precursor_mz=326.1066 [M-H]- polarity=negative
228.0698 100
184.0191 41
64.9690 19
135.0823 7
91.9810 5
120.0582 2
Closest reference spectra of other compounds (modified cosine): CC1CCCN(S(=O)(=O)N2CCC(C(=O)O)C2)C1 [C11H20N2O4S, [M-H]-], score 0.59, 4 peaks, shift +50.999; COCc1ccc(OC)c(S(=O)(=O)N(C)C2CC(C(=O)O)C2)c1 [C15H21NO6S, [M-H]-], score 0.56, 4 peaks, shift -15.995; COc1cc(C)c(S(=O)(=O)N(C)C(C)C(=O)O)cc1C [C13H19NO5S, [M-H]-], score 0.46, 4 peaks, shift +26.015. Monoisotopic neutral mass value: 327.1140. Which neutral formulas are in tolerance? C15H21NO5S (-0.5 ppm), C9H22N5O4PS (+2.6 ppm), C15H19ClFN3O2 (-3.4 ppm), C13H18ClF4N3 (+4.1 ppm), C19H13N5O (+5.7 ppm); 49 CHNOPSFCl formulas within 10 ppm. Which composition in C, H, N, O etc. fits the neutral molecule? C15H21NO5S. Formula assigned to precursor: C15H20NO5S-. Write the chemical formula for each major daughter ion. 228.0698 C10H14NO3S-; 135.0823 C9H11O-; 64.9690 HO2S-. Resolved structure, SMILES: COc1cc(C)c(S(=O)(=O)N(C)C2CC(C(=O)O)C2)c(C)c1. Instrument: Bruker timsTOF Pro 2. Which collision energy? 40 eV. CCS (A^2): 194.4.
